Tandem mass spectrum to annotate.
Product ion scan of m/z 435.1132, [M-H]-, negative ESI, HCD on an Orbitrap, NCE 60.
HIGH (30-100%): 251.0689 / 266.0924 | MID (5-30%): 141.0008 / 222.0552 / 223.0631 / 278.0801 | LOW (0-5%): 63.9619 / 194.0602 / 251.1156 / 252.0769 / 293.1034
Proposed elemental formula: C22H20N4O4S
Connectivity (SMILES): COc1ccc(-c2cc3nc4c(c(=O)n3[nH]2)CN(S(=O)(=O)c2ccccc2)CC4)cc1
Compound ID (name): 2-(4-methoxyphenyl)-7-(phenylsulfonyl)-5,6,7,8-tetrahydropyrazolo[1,5-a]pyrido[4,3-d]pyrimidin-9(1H)-one
